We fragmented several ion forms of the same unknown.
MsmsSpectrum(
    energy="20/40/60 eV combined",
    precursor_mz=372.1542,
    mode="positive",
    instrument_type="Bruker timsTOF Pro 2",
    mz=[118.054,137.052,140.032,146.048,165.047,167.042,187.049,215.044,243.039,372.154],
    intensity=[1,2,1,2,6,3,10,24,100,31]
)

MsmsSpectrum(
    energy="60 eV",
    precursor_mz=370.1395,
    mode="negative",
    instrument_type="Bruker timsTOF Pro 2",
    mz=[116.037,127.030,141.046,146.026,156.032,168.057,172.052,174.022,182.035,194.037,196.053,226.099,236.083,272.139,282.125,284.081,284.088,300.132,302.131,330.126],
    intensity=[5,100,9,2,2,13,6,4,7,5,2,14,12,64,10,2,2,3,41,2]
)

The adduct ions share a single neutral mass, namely 371.1469 from 372.1542 as [M+H]+; 371.1468 from 370.1395 as [M-H]-.
1. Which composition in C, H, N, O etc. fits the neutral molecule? C17H20F3N3O3
2. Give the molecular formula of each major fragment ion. from the [M-H]- precursor, 302.131 C16H17FN3O2-; 272.139 C15H18N3O2-; 226.099 C13H12N3O-; 168.057 C10H6N3-; 127.030 C8H3N2-
3. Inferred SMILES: COCC1(C)CCN(C(=O)c2ccc3c(c2)[nH]c(=O)n3CC(F)(F)F)C1
